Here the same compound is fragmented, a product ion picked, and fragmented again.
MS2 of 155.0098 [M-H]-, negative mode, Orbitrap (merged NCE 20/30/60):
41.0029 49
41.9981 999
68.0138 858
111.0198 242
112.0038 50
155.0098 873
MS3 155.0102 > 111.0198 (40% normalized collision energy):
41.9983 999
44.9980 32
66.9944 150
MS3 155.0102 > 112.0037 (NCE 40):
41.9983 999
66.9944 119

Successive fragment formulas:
C5H3N2O4- -(CO2)-> C4H3N2O2-
C5H3N2O4- -(CHNO)-> C4H2NO3-
Elemental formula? C5H4N2O4
Molecule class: Organoheterocyclic compounds > Diazines > Pyrimidines and pyrimidine derivatives
Name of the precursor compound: 2,4-Dihydroxypyrimidine-5-carboxylic acid
Structure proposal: O=C(O)c1c[nH]c(=O)[nH]c1=O
